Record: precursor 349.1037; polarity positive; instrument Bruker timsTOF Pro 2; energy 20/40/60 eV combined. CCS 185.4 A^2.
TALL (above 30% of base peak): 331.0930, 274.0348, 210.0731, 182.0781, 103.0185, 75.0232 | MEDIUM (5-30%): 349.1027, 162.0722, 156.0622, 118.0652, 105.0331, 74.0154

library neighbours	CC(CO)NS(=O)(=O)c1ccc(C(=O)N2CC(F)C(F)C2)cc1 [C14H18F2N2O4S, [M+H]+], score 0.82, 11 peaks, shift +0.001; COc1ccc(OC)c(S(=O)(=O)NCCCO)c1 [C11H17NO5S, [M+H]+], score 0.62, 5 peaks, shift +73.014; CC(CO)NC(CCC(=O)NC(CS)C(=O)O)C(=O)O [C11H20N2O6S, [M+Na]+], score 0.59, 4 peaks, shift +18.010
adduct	[M+H]+
neutral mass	348.0955
formula	C14H18F2N2O4S
name	4-[(3R,4S)-3,4-difluoropyrrolidine-1-carbonyl]-N-(2-hydroxypropyl)benzene-1-sulfonamide
smiles	CC(O)CNS(=O)(=O)c1ccc(C(=O)N2CC(F)C(F)C2)cc1
